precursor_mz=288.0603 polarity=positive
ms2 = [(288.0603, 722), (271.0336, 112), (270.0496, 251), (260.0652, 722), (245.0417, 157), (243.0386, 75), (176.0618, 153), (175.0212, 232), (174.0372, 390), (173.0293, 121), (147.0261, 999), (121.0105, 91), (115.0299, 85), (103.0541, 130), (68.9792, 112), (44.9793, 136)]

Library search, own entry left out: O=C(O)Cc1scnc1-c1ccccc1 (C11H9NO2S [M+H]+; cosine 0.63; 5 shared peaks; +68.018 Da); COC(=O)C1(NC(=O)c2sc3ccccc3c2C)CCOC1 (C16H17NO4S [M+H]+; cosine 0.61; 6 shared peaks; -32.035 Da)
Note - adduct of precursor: [M+H-H2O]+
Identify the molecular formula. C14H12FN3O2S
In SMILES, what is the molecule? OC(CNc1ncc(F)cn1)(c1ccoc1)c1cccs1
Which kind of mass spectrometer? Orbitrap ID-X, MSn scans merged into one pseudo-MS2
Energy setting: stepped or merged NCE 20/30/40/60
